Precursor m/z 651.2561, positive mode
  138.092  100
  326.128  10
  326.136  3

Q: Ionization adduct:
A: [2M+H]+
Q: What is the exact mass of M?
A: 325.1238
Q: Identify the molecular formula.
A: C15H17F2N3O3
Q: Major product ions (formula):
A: 138.092 C8H12NO+
Q: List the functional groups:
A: amide; lactam; pyridine
Q: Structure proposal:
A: C12(NC(=O)c3ccc(OC(F)F)nc3)CCCCC1NC(=O)C2
Q: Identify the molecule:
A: rac-N-[(3aR,7aS)-2-oxo-octahydro-1H-indol-3a-yl]-6-(difluoromethoxy)pyridine-3-carboxamide
Q: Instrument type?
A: Bruker timsTOF Pro 2
Q: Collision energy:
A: 40 eV
Q: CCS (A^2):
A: 240.6
